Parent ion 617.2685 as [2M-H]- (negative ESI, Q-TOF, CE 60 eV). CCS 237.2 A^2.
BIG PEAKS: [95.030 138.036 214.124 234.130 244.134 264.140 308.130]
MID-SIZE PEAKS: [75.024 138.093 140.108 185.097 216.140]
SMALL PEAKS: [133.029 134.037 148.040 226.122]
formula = C16H20FNO4
fragments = 308.130 C16H19FNO4-; 244.134 C15H18NO2-; 95.030 C6H4F-
groups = carboxylic acid, amide, alcohol, benzene ring, pyrrolidine, aryl fluoride
smiles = CCCC1(CO)CCN(C(=O)c2ccc(C(=O)O)cc2F)C1
